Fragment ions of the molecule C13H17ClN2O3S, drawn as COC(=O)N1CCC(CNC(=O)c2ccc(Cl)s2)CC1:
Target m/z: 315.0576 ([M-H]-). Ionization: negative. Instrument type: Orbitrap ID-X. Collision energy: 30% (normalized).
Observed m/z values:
#|Peak m/z|Intensity %|label
1|80.980|6|C4HS-
2|116.957|100|C4H2ClS-
3|125.035|7|
